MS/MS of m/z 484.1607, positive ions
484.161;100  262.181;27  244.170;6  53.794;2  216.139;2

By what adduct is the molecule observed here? [M]+. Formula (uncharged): C26H30NO4S2+. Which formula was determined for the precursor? C26H30NO4S2+. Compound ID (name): Aclidinium. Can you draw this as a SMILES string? O=C(OC1C[N+]2(CCCOc3ccccc3)CCC1CC2)C(O)(c1cccs1)c1cccs1. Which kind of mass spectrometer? Orbitrap ID-X. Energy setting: NCE 20.
